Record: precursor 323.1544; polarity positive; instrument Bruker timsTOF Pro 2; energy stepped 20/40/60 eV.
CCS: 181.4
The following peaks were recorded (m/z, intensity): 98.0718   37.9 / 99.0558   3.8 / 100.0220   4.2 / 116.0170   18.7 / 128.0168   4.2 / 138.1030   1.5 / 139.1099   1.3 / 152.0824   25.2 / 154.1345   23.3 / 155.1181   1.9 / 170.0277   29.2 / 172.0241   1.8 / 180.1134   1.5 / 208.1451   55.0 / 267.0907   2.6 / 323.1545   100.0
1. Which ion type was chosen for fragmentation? [M+H]+
2. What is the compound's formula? C15H22N4O2S
3. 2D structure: Cc1csc(=O)n1CCC(=O)Nc1cc(C(C)(C)C)nn1C
